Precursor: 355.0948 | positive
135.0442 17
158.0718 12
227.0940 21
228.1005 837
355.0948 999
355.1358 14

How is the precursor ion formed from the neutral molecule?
[M+H]+
exact_mass_neutral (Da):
354.0884
Formula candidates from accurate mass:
C18H15ClN4O2 (-2.3 ppm), C13H23ClF4S2 (+2.7 ppm), C15H18N2O6S (-2.9 ppm); 64 CHNOPSFCl formulas within 5 ppm
Top-ranked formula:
C18H15ClN4O2
Structure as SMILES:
CC(Oc1cccc(Cl)c1)c1nc(-c2ccc3ncn(C)c3c2)no1
What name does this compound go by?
6-{5-[1-(3-CHLOROPHENOXY)ETHYL]-1,2,4-OXADIAZOL-3-YL}-1-METHYL-1H-1,3-BENZODIAZOLE
Which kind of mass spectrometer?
Orbitrap ID-X
CE:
20% (normalized)
